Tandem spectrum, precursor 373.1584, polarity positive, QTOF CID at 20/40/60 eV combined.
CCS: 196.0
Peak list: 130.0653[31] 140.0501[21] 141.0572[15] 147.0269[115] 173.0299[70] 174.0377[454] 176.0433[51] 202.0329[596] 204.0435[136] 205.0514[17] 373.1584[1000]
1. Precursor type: [M+H]+
2. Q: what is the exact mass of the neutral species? 372.1508
3. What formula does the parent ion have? C20H25N2O3S+
4. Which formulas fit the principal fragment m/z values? 202.0329 C11H8NOS+, 174.0377 C10H8NS+, 173.0299 C10H7NS+
5. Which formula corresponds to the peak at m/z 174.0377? C10H8NS+
6. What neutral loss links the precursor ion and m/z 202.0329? C9H17NO2
7. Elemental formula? C20H24N2O3S
8. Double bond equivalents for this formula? 10
9. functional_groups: amide; pyridine; thiophene
10. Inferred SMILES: C1CC2(CCO1)CCN(C(=O)c1ccc(-c3ccsc3)nc1C)CCO2
